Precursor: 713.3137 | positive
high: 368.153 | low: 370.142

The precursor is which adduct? [2M+Na]+. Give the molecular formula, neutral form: C17H23N5OS. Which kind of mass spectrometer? Bruker timsTOF Pro 2. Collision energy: 40 eV. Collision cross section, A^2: 283.2.
